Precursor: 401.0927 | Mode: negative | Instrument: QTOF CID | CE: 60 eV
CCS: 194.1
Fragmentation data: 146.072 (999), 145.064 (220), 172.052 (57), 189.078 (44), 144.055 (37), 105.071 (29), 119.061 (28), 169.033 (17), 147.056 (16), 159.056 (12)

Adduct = [M-H]-
Neutral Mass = 402.0998
Precursor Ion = C18H17N4O5S-
Fragments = 189.078 C9H9N4O-, 172.052 C9H6N3O-, 146.072 C8H8N3-, 144.055 C8H6N3-
Formula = C18H18N4O5S
Rdbe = 12
Groups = carboxylic acid; aniline nitrogen; sulfonamide; benzene ring
Smiles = c1(C(=O)O)c(C)ccc(S(=O)(=O)Nc2cccc(-n3cn[nH]c3=O)c2C)c1C
